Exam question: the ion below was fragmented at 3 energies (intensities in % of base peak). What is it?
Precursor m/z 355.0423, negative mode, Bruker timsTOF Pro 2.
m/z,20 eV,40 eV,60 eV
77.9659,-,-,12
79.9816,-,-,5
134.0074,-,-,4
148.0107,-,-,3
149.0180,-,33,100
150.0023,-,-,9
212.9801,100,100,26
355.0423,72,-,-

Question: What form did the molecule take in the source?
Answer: [M-H]-
Question: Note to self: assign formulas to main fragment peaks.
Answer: 212.9801 C7H5N2O2S2-; 77.9659 NO2S-
Question: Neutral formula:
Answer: C14H16N2O5S2
Question: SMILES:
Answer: O=C(O)C1(CNS(=O)(=O)c2cnc3ccsc3c2)CCOCC1
